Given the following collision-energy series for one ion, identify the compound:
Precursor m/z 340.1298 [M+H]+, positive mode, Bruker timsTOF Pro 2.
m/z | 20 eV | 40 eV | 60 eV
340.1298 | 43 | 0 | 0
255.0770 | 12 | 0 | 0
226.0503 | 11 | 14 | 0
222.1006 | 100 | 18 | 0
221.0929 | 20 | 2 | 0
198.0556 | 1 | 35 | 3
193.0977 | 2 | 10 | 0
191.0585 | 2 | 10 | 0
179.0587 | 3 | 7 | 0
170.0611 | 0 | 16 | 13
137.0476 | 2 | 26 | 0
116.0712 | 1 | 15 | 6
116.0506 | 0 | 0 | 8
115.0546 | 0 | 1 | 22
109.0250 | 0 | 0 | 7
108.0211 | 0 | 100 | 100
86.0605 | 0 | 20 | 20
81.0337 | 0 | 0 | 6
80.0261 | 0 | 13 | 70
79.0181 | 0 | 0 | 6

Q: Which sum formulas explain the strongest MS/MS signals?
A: 255.0770 C14H11N2O3+; 226.0503 C13H8NO3+; 221.0929 C11H13N2O3+; 198.0556 C12H8NO2+; 193.0977 C10H13N2O2+; 170.0611 C11H8NO+; 137.0476 C7H7NO2+; 86.0605 C4H8NO+
Q: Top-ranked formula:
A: C18H17N3O4
Q: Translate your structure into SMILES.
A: CNC(=O)C1CN(C(=O)c2ccc(COc3ccccc3C#N)o2)C1
